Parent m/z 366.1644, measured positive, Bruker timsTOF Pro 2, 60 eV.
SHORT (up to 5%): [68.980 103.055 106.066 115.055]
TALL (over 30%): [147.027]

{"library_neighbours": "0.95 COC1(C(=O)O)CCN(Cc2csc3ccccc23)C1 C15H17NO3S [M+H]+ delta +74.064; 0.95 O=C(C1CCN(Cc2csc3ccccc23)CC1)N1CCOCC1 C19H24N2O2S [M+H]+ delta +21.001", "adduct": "[M+H]+", "candidate_formulas": "C21H23N3OS (+2.6 ppm), C13H19N9O4 (+3.1 ppm), C13H19F4N7O (-4.4 ppm); 69 CHNOPSFCl formulas within 10 ppm", "formula": "C21H23N3OS", "fragments": "147.027 C9H7S+, 103.055 C8H7+", "smiles": "s1cc(CN2CCN(Cc3ccc(C(N)=O)cc3)CC2)c2ccccc12"}
